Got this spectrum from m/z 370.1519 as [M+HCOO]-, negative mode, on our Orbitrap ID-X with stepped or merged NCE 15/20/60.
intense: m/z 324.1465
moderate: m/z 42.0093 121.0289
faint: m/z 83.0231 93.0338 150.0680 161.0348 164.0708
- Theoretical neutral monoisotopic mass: 325.1539
- Which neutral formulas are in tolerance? C17H19N5O2 (-0.5 ppm), C9H21ClFN9O (-1.4 ppm), C11H25Cl2N7 (-3.5 ppm); 15 CHNOPSFCl formulas within 5 ppm
- Formula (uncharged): C17H19N5O2
- Ion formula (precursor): C18H20N5O4-
- SMILES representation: CCOc1cccc(CNc2nn[nH]n2)c1OCc1ccccc1
